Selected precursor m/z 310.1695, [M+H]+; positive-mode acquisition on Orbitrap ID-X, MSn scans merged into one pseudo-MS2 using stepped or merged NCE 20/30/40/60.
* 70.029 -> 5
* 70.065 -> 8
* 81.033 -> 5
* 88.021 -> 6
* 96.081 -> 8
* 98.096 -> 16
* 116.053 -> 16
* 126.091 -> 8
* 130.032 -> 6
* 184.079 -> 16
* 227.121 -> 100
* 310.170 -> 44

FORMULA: C14H23N5OS
FRAGMENTS: 227.121 C11H19N2OS+; 184.079 C9H14NOS+; 116.053 C5H10NS+; 98.096 C6H12N+; 70.065 C4H8N+
GROUPS: amide; tertiary amine; thioether; piperidine
NAME: 4-{1-[(1-methyl-1H-1,2,4-triazol-5-yl)methyl]piperidine-3-carbonyl}thiomorpholine
SMILES: Cn1ncnc1CN1CCCC(C(=O)N2CCSCC2)C1
